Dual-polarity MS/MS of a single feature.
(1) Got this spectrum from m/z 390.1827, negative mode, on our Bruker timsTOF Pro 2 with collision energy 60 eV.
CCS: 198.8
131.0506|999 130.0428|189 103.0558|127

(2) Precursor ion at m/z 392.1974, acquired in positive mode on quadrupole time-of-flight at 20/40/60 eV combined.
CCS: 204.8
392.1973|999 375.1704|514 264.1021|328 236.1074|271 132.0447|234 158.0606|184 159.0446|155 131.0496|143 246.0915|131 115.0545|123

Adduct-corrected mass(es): 391.1900 from 390.1827 as [M-H]-, 391.1901 from 392.1974 as [M+H]+.
Formula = C23H25N3O3
Fragments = from the [M+H]+ precursor, 375.1704 C23H23N2O3+; 264.1021 C17H14NO2+; 236.1074 C16H14NO+; 158.0606 C10H8NO+; 132.0447 C8H6NO+
Smiles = NC(=O)C1CCN(Cc2cccc(NC(=O)C3=Cc4ccccc4OC3)c2)CC1
